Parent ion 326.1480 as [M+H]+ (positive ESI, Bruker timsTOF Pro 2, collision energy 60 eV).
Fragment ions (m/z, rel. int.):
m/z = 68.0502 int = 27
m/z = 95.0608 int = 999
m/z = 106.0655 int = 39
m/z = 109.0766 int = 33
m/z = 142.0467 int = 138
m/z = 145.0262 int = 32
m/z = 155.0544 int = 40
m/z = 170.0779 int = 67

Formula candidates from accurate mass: C16H18F3N3O (+1.6 ppm), C15H29Cl2NS (+2.9 ppm), C13H20ClN7O (-3.3 ppm), C18H19N3O3 (-5.9 ppm), C10H21ClFN7O2 (-6.8 ppm); 37 CHNOPSFCl formulas within 10 ppm. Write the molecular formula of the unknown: C16H18F3N3O. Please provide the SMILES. CCN(C(=O)CCc1cnn(C)c1)c1ccc(C(F)(F)F)cc1.
